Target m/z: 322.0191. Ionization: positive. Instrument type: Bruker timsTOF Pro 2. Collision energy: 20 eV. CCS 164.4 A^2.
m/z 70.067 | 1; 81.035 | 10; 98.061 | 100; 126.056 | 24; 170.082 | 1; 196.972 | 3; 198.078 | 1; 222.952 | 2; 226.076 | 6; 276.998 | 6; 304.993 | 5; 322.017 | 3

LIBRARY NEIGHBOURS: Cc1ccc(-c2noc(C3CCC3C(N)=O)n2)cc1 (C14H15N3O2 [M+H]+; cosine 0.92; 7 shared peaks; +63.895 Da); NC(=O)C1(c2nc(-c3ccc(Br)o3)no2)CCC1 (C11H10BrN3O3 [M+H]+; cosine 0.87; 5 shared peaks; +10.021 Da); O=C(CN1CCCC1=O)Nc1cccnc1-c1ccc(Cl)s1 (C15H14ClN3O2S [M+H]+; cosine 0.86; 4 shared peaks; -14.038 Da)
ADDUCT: [M+H]+
FORMULA: C13H12BrN3O2
NEUTRAL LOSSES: H3N (ammonia) to 304.993; CH3NO (formamide (or NH3 + CO)) to 276.998
SMILES: c1(-c2ccc(Br)cc2)noc(C2CCC2C(N)=O)n1
